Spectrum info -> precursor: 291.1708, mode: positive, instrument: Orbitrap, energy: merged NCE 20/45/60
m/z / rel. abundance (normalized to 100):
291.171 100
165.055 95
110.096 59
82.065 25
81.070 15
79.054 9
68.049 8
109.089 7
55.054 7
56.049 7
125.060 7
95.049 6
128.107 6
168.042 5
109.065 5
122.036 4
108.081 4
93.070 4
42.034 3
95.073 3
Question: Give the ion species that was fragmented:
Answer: [M+H]+
Question: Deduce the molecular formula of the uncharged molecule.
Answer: C16H22N2O3
Question: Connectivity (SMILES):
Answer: COc1ccc(OC)c(C(=O)NC2CN3CCC2CC3)c1
